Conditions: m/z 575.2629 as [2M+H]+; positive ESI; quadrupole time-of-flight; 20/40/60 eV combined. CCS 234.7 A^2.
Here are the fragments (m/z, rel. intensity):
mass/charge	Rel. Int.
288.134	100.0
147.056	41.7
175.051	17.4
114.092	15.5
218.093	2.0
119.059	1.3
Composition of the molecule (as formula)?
C15H17N3O3
Annotate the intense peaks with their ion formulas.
288.134 C15H18N3O3+, 175.051 C9H7N2O2+, 147.056 C8H7N2O+, 114.092 C6H12NO+
Assigned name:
1-(2-{7-oxa-4-azaspiro[2.5]octan-4-yl}-2-oxoethyl)-2,3-dihydro-1H-1,3-benzodiazol-2-one
SMILES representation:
O=C(Cn1c(=O)[nH]c2ccccc21)N1CCOCC12CC2
